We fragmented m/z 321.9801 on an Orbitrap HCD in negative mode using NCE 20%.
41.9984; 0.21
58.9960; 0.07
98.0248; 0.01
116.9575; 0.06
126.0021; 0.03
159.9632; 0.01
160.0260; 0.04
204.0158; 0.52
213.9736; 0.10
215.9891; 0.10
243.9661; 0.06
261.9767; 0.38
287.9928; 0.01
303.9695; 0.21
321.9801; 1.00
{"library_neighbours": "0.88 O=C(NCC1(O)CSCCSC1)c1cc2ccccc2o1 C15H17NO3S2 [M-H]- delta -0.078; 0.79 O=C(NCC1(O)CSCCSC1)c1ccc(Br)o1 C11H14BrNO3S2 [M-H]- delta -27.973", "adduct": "[M-H]-", "neutral_mass": "322.9875", "formula": "C11H14ClNO2S3", "fragments": "303.9695 C11H11ClNOS3-; 261.9767 C9H9ClNO2S2-; 204.0158 C7H10NO2S2-", "smiles": "O=C(NCC1(O)CSCCSC1)c1ccc(Cl)s1"}
